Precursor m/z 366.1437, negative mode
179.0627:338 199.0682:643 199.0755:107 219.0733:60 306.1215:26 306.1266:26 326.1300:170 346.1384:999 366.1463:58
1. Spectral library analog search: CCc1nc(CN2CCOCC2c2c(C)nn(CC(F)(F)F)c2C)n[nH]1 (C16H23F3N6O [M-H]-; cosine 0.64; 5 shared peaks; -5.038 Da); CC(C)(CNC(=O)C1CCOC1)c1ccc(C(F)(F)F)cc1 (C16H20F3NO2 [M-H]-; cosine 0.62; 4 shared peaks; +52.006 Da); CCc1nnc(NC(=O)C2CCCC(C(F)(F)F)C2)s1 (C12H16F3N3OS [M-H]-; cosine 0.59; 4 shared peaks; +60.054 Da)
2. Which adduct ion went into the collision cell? [M-H]-
3. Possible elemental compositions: C14H26ClN3O6 (-0.1 ppm), C18H20F3N3O2 (+0.6 ppm), C15H24ClF6N (+2.3 ppm), C14H26ClF4NO3 (-7.5 ppm), C16H22FN5O2S (+8.6 ppm); 74 CHNOPSFCl formulas within 10 ppm
4. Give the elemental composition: C18H20F3N3O2
5. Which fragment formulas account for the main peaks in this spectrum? 346.1384 C18H18F2N3O2-; 326.1300 C18H17FN3O2-; 179.0627 C9H8FN2O-
6. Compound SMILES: FC(F)(F)Cn1c(C)cc(C(=O)NCc2ccc(NC(C)=O)cc2)c1C
7. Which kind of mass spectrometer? Bruker timsTOF Pro 2
8. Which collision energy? 20 eV
9. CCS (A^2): 178.4
